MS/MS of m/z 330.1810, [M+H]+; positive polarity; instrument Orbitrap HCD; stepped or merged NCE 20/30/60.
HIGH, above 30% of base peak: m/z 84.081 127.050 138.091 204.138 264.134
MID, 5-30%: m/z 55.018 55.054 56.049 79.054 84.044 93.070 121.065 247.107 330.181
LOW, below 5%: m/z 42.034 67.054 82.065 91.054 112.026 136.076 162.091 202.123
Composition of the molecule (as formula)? C18H23N3O3. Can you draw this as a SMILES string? COc1cnc(OC2CCN(C(=O)C3CC4C=CC3C4)CC2)nc1.
